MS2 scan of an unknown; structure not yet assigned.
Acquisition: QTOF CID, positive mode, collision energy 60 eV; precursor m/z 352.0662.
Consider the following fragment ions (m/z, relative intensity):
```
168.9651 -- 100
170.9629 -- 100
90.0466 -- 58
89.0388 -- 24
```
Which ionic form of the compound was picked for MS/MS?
[M+H]+
Neutral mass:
351.0582
Proposed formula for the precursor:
C15H19BrN3O2+
Note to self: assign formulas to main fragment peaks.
168.9651 C7H6Br+; 90.0466 C7H6+; 89.0388 C7H5+
m/z 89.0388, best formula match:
C7H5+
What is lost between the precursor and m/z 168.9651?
C8H13N3O2
Which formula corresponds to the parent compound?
C15H18BrN3O2
Rings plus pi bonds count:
8
Please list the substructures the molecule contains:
amide, tertiary amine, benzene ring, aryl bromide
Best-matching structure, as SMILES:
Cc1cc(NC(=O)C(C)N(C)Cc2ccccc2Br)on1
Identity:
2-{[(2-bromophenyl)methyl](methyl)amino}-N-(3-methyl-1,2-oxazol-5-yl)propanamide
